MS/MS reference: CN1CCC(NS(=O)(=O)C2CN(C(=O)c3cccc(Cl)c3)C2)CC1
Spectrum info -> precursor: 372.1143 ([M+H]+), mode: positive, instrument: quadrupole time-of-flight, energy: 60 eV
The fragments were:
110.9995  100 "C6H4Cl+"; 138.9948  86 "C7H4ClO+";
98.0965  47 "C6H12N+"; 70.0652  24 "C4H8N+";
96.0812  10 "C6H10N+"; 75.0231  9 "C6H3+";
82.0654  5 "C5H8N+"; 74.0151  5 "C6H2+";
205.1013  4; 85.0757  3 "C4H9N2+"
Collision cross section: 180.0
